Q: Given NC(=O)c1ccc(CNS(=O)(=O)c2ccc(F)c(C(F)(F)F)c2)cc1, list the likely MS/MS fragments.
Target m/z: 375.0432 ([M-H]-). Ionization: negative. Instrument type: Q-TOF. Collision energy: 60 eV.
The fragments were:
MINOR (0-5%): 116.997 120.046 [C7H6NO-] 141.968 161.976 [C6HF3S-] 176.012 181.981 [C6H2F4S-]
INTERMEDIATE (5-30%): 92.995 179.011
DOMINANT (30-100%): 143.011 [C7H2F3-] 163.017 [C7H3F4-]
